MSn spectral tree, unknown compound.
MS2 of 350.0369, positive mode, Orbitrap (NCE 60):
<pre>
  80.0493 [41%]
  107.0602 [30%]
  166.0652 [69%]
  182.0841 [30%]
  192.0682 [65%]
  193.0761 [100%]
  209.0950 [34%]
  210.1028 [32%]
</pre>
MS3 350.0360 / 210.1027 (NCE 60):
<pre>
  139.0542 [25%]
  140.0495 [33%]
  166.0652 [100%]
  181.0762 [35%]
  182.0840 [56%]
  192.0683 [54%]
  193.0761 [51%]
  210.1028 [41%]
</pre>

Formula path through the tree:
C15H13ClN3O3S+, minus C2HClO3S gives C13H12N3+
Q: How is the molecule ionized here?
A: [M+H]+
Q: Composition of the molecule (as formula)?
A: C15H12ClN3O3S
Q: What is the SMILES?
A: O=C(CCl)Nc1cccc(NC2=NS(=O)(=O)c3ccccc32)c1
